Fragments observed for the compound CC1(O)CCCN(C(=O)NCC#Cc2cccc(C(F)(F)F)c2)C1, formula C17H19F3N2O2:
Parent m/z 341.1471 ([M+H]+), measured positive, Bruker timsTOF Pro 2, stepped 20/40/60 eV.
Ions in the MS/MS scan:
70.0656 7 C4H8N+
79.0546 3 C6H7+
81.0578 3 C5H7N+
81.0703 5 C6H9+
96.0448 9 C5H6NO+
96.0813 6 C6H10N+
98.0968 100 C6H12N+
106.0655 3 C7H8N+
124.0759 37 C7H10NO+
142.0866 11 C7H12NO2+
153.1026 23 C8H13N2O+
183.0419 3 C10H6F3+
323.1369 28 C17H18F3N2O+
341.1475 8 C17H20F3N2O2+
CCS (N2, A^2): 182.9
